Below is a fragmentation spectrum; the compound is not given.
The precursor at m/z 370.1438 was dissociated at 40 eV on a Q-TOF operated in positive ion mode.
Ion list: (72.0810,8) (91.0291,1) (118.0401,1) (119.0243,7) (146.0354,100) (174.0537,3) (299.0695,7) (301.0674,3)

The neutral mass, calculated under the [M+H]+ assumption, is 370.1438 - 1.0073 = 369.1365 Da.
Mass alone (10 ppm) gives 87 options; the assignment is C19H20ClN5O, error +2.4 ppm, RDBE 12.
Which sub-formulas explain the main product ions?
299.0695 C15H12ClN4O+, loss of pyrrolidine (C4H9N)
146.0354 C7H4N3O+, loss of C12H17ClN2
72.0810 C4H10N+, loss of C15H11ClN4O
Substructure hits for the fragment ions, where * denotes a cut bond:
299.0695 *C(CNC(=O)c1ccc2nncn2c1)c1cccc(Cl)c1
146.0354 *C(=O)c1ccc2nncn2c1
72.0810 *N1CCCC1
Pretty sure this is N-[2-(3-chlorophenyl)-2-(pyrrolidin-1-yl)ethyl]-[1,2,4]triazolo[4,3-a]pyridine-6-carboxamide, C19H20ClN5O, SMILES O=C(NCC(c1cccc(Cl)c1)N1CCCC1)c1ccc2nncn2c1.
